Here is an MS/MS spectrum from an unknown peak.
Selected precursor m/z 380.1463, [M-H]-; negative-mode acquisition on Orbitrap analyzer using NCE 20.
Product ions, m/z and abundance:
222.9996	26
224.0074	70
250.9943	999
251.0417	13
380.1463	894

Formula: C18H27N3O2S2
Smiles: CCCCN(CCCC)C(=O)CSc1nc2sc(C)c(C)c2c(=O)[nH]1
